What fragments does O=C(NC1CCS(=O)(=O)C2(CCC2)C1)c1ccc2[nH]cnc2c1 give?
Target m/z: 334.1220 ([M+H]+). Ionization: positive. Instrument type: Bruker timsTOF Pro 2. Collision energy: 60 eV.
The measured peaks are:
HIGH:
117.0453 [C7H5N2+] 119.0607 [C7H7N2+] 145.0414
MID:
90.0344 92.0505 162.0667 [C8H8N3O+]
LOW:
77.0392 [C6H5+] 79.0549 [C6H7+] 144.0560 [C8H6N3+]
